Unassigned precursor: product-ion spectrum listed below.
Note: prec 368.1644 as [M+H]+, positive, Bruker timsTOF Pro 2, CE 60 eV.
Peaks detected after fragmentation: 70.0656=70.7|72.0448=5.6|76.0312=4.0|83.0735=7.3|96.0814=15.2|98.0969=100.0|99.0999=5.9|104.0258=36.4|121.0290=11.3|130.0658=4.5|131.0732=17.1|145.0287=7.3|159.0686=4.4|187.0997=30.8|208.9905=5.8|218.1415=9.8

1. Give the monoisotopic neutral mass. 367.1566
2. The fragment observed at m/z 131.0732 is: C9H9N+
3. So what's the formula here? C17H25N3O4S
4. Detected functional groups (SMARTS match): amide; tertiary amine; benzene ring; piperidine
5. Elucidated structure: CN1CCC(NC(=O)c2ccc(S(=O)(=O)CC(=O)N(C)C)cc2)CC1
